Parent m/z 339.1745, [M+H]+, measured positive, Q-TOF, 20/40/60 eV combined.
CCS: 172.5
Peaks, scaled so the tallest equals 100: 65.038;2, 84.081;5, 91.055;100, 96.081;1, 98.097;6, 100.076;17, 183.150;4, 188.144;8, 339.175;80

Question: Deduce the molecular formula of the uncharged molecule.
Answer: C17H26N2O3S
Question: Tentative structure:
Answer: O=S(=O)(Cc1ccccc1)N1CCCCC1CN1CCOCC1
